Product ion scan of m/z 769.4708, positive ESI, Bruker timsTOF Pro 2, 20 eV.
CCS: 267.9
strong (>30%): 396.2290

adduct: [2M+Na]+
formula: C18H35N3O3S
fragments: 396.2290 C18H35N3NaO3S+
